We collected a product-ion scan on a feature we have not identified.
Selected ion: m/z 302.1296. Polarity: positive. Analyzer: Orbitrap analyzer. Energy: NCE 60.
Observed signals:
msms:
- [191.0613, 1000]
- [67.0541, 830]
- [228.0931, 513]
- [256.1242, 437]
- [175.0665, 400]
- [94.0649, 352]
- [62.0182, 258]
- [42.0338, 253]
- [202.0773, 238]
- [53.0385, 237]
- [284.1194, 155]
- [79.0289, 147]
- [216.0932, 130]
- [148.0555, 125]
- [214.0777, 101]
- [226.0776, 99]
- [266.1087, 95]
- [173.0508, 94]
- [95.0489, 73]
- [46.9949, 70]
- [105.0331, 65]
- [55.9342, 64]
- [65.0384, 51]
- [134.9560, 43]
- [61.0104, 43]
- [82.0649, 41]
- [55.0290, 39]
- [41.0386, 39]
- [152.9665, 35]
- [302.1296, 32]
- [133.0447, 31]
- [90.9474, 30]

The [M+H]+ assignment implies a neutral mass of 302.1296 - 1.0073 = 301.1223 Da.
Formula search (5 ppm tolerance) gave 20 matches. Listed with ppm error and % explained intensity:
C9H24N3O4PS -0.6 ppm, 79%
C16H16FN3O2 -1.1 ppm, 90%
C7H18F2N7O2P -1.5 ppm, 88%
C9H13F2N9O +4.0 ppm, 78%
Formula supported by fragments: C16H16FN3O2, -1.1 ppm, RDBE 10.
Fragments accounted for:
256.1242 C15H15FN3+, loss of formic acid (or H2O + CO) (CH2O2)
228.0931 C13H11FN3+, loss of C3H6O2
202.0773 C11H9FN3+, loss of C5H8O2
175.0665 C10H8FN2+, loss of C6H9NO2
94.0649 C6H8N+, loss of C10H9FN2O2
67.0541 C5H7+, loss of C11H10FN3O2
42.0338 C2H4N+, loss of C14H13FN2O2
Which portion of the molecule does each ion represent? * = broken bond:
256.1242 *C1CCCN(c2ccc(-c3ccc(F)cc3)nn2)C1
175.0665 *c1ccc(-c2ccc(F)cc2)nn1
Structure: O=C(O)C1CCCN(c2ccc(-c3ccc(F)cc3)nn2)C1 (C16H16FN3O2).
